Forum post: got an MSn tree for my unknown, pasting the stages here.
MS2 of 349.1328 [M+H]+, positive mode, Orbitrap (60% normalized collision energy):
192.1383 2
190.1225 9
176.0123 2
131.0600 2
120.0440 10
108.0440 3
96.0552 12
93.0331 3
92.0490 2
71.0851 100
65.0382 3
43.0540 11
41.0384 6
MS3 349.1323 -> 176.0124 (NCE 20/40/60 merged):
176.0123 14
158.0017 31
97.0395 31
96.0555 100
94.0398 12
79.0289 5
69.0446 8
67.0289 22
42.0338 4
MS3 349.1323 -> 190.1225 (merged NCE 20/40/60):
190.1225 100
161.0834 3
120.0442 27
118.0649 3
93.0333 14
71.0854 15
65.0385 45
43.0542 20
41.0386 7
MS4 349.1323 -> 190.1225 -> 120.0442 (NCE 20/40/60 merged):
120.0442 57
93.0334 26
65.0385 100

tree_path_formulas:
C16H21N4O3S+ -(C4H5N3O2S)-> C12H16NO+ -(C5H10)-> C7H6NO+
Q: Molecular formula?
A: C16H20N4O3S
Q: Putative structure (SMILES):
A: S(=O)(=O)(Nc1ncccn1)c1ccc(NC(=O)C(C)(C)CC)cc1
